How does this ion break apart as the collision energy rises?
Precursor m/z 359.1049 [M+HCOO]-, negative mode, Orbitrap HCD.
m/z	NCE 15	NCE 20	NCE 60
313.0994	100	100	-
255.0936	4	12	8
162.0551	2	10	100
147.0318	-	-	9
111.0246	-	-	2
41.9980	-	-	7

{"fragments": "313.0994 C17H14FN2O3-; 255.0936 C15H12FN2O-", "formula": "C17H15FN2O3", "smiles": "O=C(COc1cccc2c1CCNC2=O)Nc1ccc(F)cc1"}
